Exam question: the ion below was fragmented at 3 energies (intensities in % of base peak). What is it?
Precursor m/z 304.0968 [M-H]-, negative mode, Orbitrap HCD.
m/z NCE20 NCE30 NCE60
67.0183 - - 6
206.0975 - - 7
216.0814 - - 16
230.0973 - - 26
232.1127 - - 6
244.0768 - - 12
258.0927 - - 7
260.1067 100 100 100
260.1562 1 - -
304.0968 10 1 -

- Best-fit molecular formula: C19H15NO3
- Assigned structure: O=C(O)c1c2c(nc3ccccc13)C(=Cc1ccco1)CCC2
